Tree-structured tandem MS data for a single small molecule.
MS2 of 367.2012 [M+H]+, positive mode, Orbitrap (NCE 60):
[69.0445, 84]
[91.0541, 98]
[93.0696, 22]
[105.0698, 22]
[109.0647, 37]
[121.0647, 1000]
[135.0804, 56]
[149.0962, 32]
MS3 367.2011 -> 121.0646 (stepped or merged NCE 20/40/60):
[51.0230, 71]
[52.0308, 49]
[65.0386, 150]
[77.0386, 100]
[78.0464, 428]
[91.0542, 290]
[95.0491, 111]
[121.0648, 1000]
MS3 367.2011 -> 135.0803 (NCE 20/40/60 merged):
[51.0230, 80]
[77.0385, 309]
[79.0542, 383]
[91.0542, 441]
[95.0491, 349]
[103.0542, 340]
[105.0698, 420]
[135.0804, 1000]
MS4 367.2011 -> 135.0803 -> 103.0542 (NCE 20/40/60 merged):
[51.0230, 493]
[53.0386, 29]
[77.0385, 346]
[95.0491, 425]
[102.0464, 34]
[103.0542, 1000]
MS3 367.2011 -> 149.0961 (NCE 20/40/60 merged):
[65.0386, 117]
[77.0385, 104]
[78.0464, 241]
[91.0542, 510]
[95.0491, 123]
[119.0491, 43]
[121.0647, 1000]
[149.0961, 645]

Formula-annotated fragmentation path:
C22H27N2O3+ -(C14H18N2O2)-> C8H9O+
C22H27N2O3+ -(C13H16N2O2)-> C9H11O+ -(CH4O)-> C8H7+
C22H27N2O3+ -(C12H14N2O2)-> C10H13O+
Question: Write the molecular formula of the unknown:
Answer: C22H26N2O3
Question: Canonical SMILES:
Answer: COc1ccc(CCCOC(Cn2ccnc2)c2ccc(OC)cc2)cc1
